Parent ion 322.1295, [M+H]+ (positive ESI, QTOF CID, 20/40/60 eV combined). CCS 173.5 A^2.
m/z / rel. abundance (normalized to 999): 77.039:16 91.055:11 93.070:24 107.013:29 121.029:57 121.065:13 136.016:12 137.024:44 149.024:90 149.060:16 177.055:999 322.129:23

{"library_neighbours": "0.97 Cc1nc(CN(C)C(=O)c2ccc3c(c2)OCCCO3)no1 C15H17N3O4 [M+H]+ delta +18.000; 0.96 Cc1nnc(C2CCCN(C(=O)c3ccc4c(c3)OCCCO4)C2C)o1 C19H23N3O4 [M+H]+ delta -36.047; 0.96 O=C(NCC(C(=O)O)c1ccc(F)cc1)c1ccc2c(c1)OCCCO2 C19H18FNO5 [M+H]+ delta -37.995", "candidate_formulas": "C9H16F5N5O2 (-0.6 ppm), C12H15F4N5O (+3.0 ppm), C16H19NO6 (+3.1 ppm); 44 CHNOPSFCl formulas within 10 ppm", "formula": "C16H19NO6", "smiles": "C(C(=O)O)C1COCCN1C(=O)c1ccc2c(c1)OCCCO2", "name": "2-[4-(3,4-dihydro-2H-1,5-benzodioxepine-7-carbonyl)morpholin-3-yl]acetic acid"}
